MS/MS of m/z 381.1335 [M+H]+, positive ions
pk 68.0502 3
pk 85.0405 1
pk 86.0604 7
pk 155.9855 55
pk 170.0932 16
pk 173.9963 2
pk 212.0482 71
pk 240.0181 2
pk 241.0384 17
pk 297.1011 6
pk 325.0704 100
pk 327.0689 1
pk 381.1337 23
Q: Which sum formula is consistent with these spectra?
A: C17H21ClN4O4
Q: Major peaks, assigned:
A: 325.0704 C13H14ClN4O4+, 297.1011 C14H18ClN2O3+, 241.0384 C10H10ClN2O3+, 212.0482 C10H11ClNO2+, 170.0932 C7H12N3O2+, 155.9855 C6H3ClNO2+, 86.0604 C4H8NO+, 68.0502 C4H6N+
Q: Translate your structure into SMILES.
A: Cc1nnc(C2CC(O)CN2C(=O)c2cnc(OCC(C)C)c(Cl)c2)o1
Q: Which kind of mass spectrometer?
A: Bruker timsTOF Pro 2
Q: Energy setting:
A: 20 eV
